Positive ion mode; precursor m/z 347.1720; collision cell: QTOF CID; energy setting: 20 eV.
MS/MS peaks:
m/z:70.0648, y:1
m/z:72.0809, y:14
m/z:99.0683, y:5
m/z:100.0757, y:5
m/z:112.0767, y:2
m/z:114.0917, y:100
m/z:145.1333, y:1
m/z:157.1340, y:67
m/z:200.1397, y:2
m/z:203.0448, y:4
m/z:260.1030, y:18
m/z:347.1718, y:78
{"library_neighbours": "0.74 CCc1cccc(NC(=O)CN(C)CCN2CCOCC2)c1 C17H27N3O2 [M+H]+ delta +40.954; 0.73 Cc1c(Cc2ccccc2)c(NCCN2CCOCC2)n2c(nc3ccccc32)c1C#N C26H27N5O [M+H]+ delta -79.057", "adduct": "[M+H]+", "formula": "C17H22N4O4", "groups": "tertiary amine; benzene ring; morpholine", "smiles": "CN(CCN1CCOCC1)Cc1nc(-c2ccc3c(c2)OCO3)no1"}
